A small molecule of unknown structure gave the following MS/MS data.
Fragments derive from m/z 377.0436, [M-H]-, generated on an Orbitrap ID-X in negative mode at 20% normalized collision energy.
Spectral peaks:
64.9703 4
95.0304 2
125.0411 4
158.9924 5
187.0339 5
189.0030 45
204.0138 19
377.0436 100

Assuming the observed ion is [M-H]-, M is 377.0436 + 1.0073 = 378.0509 Da.
Mass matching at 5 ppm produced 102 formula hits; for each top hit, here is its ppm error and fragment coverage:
C11H14F4N2O6S 0.0 ppm, 100%
C17H15FN2O3S2 +0.2 ppm, 100%
C9H17ClF2N6O2S2 -0.6 ppm, 100%
C16H17ClF2O4S +1.2 ppm, 100%
On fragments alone C17H15FN2O3S2 and C11H14F4N2O6S are a draw. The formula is C17H15FN2O3S2 (+0.2 ppm, RDBE 11).
Which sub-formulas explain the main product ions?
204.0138 C7H7FNO3S-, loss of C10H7NS
189.0030 C7H6FO3S-, loss of C10H8N2S
187.0339 C10H7N2S-, loss of C7H7FO3S
158.9924 C6H4FO2S-, loss of C11H10N2OS
125.0411 C7H6FO-, loss of C10H8N2O2S2
64.9703 HO2S-, loss of C17H13FN2OS
For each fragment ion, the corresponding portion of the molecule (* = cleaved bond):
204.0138 *NS(=O)(=O)c1cc(F)ccc1OC
189.0030 *S(=O)(=O)c1cc(F)ccc1OC
187.0339 *NCc1cccnc1-c1ccsc1
158.9924 *c1ccc(F)cc1S(*)(=O)=O
Output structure COc1ccc(F)cc1S(=O)(=O)NCc1cccnc1-c1ccsc1, formula C17H15FN2O3S2.
